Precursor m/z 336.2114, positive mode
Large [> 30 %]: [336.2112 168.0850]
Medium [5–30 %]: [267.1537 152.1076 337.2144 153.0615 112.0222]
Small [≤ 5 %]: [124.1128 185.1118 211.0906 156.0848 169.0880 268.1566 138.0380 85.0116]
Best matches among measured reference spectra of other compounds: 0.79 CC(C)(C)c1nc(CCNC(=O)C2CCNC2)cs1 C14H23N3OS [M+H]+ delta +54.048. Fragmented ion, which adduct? [M+H]+. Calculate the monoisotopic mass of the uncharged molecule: 335.2031. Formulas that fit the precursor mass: C13H24F3N7 (-1.2 ppm), C17H34ClNOS (-2.5 ppm), C18H29N3OS (+3.0 ppm); 21 CHNOPSFCl formulas within 10 ppm. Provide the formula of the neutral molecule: C18H29N3OS. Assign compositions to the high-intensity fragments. 267.1537 C14H23N2OS+, 168.0850 C9H14NS+, 153.0615 C8H11NS+, 152.1076 C9H14NO+, 112.0222 C5H6NS+. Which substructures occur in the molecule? amide, secondary amine, piperidine, thiazole. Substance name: (2R,3R)-N-[2-(2-tert-butyl-1,3-thiazol-4-yl)ethyl]-2-cyclopropylpiperidine-3-carboxamide. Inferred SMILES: C1(C(=O)NCCc2csc(C(C)(C)C)n2)CCCNC1C1CC1. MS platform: Bruker timsTOF Pro 2. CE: stepped 20/40/60 eV. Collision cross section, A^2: 184.2.
